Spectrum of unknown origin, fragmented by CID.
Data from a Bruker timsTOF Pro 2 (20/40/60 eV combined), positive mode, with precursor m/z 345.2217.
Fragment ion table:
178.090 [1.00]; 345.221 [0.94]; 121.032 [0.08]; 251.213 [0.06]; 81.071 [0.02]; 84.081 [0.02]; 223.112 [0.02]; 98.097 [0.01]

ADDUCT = [M+H]+
FORMULA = C17H32N2O3S
SMILES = CCN(CC(=O)NC(C)C1CC2CCC1C2)C(C)CS(C)(=O)=O
